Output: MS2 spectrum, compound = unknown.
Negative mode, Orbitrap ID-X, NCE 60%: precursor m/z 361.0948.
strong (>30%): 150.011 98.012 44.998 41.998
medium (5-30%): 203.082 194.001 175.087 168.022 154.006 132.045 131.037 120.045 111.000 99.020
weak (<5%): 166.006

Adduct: [M+HCOO]-
Q: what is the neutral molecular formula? C17H17ClN2O2
Tentative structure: CC(NC(=O)CNC(=O)c1cccc(Cl)c1)c1ccccc1
